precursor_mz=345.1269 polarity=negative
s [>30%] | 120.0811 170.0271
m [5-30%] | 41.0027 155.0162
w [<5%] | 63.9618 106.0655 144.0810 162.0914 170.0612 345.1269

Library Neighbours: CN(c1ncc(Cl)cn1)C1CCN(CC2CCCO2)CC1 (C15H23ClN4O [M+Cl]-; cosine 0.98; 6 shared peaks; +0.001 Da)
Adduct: [M-H]-
Formula: C18H22N2O3S
Fragments: 170.0271 C7H8NO2S-; 155.0162 C7H7O2S-; 120.0811 C8H10N-; 106.0655 C7H8N-; 41.0027 C2HO-
Smiles: Cc1ccc(S(=O)(=O)NCCC(=O)Nc2c(C)cccc2C)cc1
Instrument: Orbitrap ID-X
Collision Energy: 45% (normalized)
